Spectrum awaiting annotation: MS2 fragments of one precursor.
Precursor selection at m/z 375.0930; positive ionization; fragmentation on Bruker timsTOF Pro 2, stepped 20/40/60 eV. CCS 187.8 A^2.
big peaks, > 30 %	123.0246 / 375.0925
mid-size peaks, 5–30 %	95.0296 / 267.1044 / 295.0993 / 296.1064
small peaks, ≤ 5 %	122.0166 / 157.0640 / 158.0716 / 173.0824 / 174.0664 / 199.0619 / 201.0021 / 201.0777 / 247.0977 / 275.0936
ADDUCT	[M+H]+
FORMULA	C17H15FN4O3S
SMILES	c1ccc(-c2nncn2C)cc1NC(=O)c1cc(S(C)(=O)=O)ccc1F
